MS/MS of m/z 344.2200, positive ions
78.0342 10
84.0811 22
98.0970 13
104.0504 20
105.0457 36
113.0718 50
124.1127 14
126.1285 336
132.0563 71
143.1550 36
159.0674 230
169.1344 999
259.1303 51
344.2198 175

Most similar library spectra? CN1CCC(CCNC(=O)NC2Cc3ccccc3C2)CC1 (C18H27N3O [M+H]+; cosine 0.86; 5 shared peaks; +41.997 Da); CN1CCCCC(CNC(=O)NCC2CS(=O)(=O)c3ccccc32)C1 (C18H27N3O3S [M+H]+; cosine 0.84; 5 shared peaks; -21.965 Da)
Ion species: [M+H]+
Calc. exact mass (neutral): 343.2121
Composition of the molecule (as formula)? C17H25N7O
Formula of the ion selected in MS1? C17H26N7O+
From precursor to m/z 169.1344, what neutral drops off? C8H9N5
Groups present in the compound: tertiary amine; urea; pyridine; piperidine
Identify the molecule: 3-[1-(piperidin-1-yl)propan-2-yl]-1-{[2-(1H-1,2,4-triazol-1-yl)pyridin-3-yl]methyl}urea
SMILES: n1cnn(-c2ncccc2CNC(=O)NC(C)CN2CCCCC2)c1
Which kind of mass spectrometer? Bruker timsTOF Pro 2
Which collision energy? 20/40/60 eV combined
Collision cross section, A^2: 184.2
